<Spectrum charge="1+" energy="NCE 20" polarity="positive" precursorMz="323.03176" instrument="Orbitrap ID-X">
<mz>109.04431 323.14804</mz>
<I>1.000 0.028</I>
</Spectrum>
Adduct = [M+H]+
Neutral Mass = 322.0246
Formula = C14H11FN2O2S2
Groups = aniline nitrogen; sulfonamide; thioether; benzene ring; aryl fluoride
Smiles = O=S1(=O)N=C(SCc2ccc(F)cc2)Nc2ccccc21
